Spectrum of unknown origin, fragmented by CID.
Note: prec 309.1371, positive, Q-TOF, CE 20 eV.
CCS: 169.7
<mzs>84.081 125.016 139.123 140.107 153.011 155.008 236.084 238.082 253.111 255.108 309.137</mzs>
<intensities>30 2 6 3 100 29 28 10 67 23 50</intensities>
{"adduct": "[M+H]+", "fragments": "253.111 C13H18ClN2O+; 236.084 C13H15ClNO+; 153.011 C8H6ClO+; 139.123 C8H15N2+; 84.081 C5H10N+", "formula": "C16H21ClN2O2", "rdbe": "7", "smiles": "CCC(=O)NC1CCCN(C(=O)c2cccc(Cl)c2C)C1"}
